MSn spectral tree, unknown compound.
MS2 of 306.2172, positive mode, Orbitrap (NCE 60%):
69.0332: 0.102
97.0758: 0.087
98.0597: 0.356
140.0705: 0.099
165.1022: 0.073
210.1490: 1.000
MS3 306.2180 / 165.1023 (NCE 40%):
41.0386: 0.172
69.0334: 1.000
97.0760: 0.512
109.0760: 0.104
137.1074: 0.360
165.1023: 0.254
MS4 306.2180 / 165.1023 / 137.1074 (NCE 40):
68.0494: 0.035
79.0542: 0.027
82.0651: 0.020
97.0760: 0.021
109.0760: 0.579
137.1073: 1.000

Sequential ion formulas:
C17H28N3O2+, minus C8H15NO gives C9H13N2O+, minus CO gives C8H13N2+
1. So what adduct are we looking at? [M+H]+
2. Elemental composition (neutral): C17H27N3O2
3. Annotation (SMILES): C1CCOC12CCN(C(=O)CCCn1nc(C)cc1C)CC2
